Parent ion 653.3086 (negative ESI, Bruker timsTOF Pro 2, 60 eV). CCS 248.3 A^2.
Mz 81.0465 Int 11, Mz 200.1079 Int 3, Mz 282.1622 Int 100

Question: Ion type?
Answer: [2M-H]-
Question: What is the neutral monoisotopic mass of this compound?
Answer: 327.1583
Question: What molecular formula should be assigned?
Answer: C18H21N3O3
Question: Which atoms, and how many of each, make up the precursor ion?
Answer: C36H41N6O6-
Question: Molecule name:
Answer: 2-{4-[3-(4-methyl-1H-pyrazol-1-yl)piperidine-1-carbonyl]phenyl}acetic acid
Question: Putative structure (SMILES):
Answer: Cc1cnn(C2CCCN(C(=O)c3ccc(CC(=O)O)cc3)C2)c1
